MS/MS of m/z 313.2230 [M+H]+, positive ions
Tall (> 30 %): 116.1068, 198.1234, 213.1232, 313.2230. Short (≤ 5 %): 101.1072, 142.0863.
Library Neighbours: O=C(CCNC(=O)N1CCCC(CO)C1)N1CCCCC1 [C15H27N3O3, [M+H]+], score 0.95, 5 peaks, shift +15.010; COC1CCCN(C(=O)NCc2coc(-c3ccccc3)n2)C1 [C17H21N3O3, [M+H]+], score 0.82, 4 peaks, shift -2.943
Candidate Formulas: C15H28N4O3 (-1.3 ppm), C10H29ClN8O (+1.4 ppm), C9H29N8O2P (+2.0 ppm), C12H29FN4O4 (-5.0 ppm); 6 CHNOPSFCl formulas within 5 ppm
Formula: C15H28N4O3
Fragments: 213.1232 C10H17N2O3+, 198.1234 C9H16N3O2+, 116.1068 C6H14NO+, 101.1072 C5H13N2+
Smiles: CN1CCN(C(=O)CCNC(=O)N2CCCC(CO)C2)CC1
Instrument: Orbitrap ID-X
Collision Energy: NCE 20
